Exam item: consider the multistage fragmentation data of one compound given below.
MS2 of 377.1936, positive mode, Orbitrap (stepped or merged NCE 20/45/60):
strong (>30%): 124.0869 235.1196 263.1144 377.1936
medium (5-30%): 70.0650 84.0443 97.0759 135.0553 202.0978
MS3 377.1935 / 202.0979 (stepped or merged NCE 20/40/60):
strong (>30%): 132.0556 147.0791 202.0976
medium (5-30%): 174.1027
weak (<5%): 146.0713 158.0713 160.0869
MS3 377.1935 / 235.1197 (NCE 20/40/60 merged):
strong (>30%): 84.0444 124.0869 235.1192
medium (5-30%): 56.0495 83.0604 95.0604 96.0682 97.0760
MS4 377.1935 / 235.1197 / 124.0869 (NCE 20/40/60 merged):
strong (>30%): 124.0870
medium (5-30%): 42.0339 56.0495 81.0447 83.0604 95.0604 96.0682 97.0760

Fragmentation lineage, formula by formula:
C17H25N6O4+, minus C6H13N3O3 gives C11H12N3O+
C17H25N6O4+, minus C6H10N2O2 gives C11H15N4O2+, minus C5H5NO2 gives C6H10N3+
{"adduct": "[M+H]+", "formula": "C17H24N6O4", "name": "L-Prolinamide,5-oxo-L-prolyl-3-methyl-L-histidyl-", "smiles": "Cn1cncc1CC(NC(=O)C1CCC(=O)N1)C(=O)N1CCCC1C(N)=O"}
